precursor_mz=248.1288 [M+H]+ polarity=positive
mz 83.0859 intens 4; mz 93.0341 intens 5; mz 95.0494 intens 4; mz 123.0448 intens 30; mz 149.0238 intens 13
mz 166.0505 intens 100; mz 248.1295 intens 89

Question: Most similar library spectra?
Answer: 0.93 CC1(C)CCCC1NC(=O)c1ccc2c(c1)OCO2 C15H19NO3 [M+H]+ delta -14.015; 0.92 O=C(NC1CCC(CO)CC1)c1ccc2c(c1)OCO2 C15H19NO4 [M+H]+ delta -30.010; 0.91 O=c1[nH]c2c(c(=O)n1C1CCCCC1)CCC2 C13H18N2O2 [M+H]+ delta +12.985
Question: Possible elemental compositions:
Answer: C14H17NO3 (+2.8 ppm), C12H14FN5 (-7.3 ppm), C7H14FN7O2 (+9.0 ppm); 9 CHNOPSFCl formulas within 10 ppm
Question: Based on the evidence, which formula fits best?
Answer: C14H17NO3
Question: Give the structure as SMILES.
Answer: CC1CCCC1NC(=O)c1ccc2c(c1)OCO2
Question: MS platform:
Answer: Bruker timsTOF Pro 2
Question: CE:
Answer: 20 eV
Question: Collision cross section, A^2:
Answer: 157.7
